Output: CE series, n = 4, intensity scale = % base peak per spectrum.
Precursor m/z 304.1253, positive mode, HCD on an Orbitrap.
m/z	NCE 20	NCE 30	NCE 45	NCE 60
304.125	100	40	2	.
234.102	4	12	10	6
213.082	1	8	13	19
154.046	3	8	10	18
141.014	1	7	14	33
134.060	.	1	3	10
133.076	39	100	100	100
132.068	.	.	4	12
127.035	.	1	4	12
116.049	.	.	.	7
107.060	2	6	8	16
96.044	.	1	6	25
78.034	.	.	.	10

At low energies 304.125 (C16H16F2N3O+) dominates the spectrum; 133.076 (C8H9N2+) does so at high energies.
Question: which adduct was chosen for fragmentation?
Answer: [M+H]+
Question: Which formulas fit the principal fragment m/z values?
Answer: 234.102 C15H12N3+; 154.046 C8H6F2N+; 141.014 C7H3F2O+; 133.076 C8H9N2+; 132.068 C8H8N2+; 107.060 C6H7N2+; 96.044 C5H6NO+
Question: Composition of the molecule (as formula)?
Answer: C16H15F2N3O
Question: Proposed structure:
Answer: CN(C(=O)c1c(F)cccc1F)C1CN(c2ccccn2)C1
